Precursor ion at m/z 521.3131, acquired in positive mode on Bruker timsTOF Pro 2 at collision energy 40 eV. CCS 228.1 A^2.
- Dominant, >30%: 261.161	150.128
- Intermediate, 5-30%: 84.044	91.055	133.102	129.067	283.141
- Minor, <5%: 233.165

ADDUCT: [2M+H]+
FORMULA: C15H20N2O2
SMILES: CCC(CNC(=O)C1CCC(=O)N1)c1ccccc1
NAME: 5-oxo-N-(2-phenylbutyl)pyrrolidine-2-carboxamide
